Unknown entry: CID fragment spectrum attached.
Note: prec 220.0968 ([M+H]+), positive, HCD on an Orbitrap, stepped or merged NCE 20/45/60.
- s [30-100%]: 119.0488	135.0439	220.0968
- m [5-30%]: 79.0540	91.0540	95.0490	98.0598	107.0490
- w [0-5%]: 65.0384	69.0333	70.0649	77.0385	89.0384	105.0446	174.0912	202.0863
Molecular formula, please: C12H13NO3. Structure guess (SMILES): O=C(O)c1cccc(CN2CCCC2=O)c1.
